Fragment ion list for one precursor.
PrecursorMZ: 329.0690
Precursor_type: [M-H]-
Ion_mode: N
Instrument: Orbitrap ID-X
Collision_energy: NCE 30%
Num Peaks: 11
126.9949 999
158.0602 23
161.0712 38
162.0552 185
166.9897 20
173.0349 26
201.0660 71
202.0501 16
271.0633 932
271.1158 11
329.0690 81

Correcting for [M-H]-, the parent compound comes out at 329.0690 + 1.0073 = 330.0763 Da.
Taking C17H15ClN2O3 from the 44 candidates at 5 ppm (-2.6 ppm error, RDBE 11).
Main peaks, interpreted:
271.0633 C15H12ClN2O-, loss of C2H2O2
201.0660 C11H9N2O2-, loss of C6H5ClO
162.0552 C9H8NO2-, loss of C8H6ClNO
161.0712 C9H9N2O-, loss of C8H5ClO2
126.9949 C6H4ClO-, loss of C11H10N2O2
Here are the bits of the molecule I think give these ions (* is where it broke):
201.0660 *CC(=O)Nc1ccc2c(c1)CCC(=O)N2
161.0712 *Nc1ccc2c(c1)CCC(=O)N2
126.9949 *Oc1ccc(Cl)cc1
Solution: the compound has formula C17H15ClN2O3 and SMILES c1c(NC(=O)COc2ccc(Cl)cc2)ccc2c1CCC(=O)N2.
